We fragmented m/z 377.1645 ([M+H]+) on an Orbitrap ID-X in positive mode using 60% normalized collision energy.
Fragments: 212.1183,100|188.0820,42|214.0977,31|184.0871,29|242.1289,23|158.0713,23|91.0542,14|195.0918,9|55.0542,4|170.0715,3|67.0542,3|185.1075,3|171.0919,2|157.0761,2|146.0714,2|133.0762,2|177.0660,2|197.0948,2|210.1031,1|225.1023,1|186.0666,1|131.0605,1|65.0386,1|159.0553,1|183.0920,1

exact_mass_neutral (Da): 376.1569. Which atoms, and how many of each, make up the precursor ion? C18H25N4O3S+. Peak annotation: 242.1289 C14H16N3O+, 214.0977 C12H12N3O+, 212.1183 C13H14N3+, 188.0820 C10H10N3O+, 184.0871 C11H10N3+. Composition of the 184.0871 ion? C11H10N3+. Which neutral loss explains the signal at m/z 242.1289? C4H9NO2S. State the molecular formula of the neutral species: C18H24N4O3S. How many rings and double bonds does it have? 9. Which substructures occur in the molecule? nitrile, sulfonamide, pyridine, piperidine. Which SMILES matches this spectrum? CN(C1CCCN(c2nc3c(cc2C#N)COCC3)C1)S(=O)(=O)C1CC1.
